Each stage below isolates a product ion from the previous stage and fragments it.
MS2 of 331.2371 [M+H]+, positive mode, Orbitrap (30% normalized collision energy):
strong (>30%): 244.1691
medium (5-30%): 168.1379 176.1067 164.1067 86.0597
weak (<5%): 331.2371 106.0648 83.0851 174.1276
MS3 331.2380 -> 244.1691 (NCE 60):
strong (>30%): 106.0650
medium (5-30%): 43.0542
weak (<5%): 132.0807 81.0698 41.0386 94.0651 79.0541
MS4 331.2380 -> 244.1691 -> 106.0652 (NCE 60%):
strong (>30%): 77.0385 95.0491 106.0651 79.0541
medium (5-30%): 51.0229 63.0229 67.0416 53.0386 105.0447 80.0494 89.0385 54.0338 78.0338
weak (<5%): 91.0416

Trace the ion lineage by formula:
C20H31N2O2+ -(C4H9NO)-> C16H22NO+ -(C9H14O)-> C7H8N+
Predicted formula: C20H30N2O2
SMILES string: CC(C)NC(=O)C1(c2ccc(NC(=O)C(C)C)cc2)CCCCC1
